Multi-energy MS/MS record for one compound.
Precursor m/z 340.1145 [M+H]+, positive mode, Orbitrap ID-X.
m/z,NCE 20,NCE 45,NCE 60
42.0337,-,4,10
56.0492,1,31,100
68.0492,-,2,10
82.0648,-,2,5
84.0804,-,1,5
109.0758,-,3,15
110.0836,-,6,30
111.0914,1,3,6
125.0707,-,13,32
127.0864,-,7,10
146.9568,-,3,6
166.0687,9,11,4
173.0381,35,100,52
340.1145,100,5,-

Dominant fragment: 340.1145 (C15H22N3O2S2+) at low energy, 56.0492 (C3H6N+) at high energy.
- Which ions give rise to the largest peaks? 173.0381 C6H9N2O2S+; 166.0687 C9H12NS+; 110.0836 C6H10N2+; 109.0758 C6H9N2+; 56.0492 C3H6N+
- Formula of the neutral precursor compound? C15H21N3O2S2
- Give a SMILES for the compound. Cc1nn(C)c(C)c1S(=O)(=O)N1CCC(c2ccsc2)CC1
